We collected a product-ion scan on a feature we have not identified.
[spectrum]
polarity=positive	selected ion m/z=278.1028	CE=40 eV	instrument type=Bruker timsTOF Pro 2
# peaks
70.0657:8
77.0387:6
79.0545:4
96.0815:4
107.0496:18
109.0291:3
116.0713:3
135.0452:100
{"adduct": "[M+H]+", "formula": "C14H15NO5", "groups": "carboxylic acid, amide, benzene ring, pyrrolidine", "smiles": "O=C(O)C1CCCN1C(=O)C1COc2ccccc2O1"}
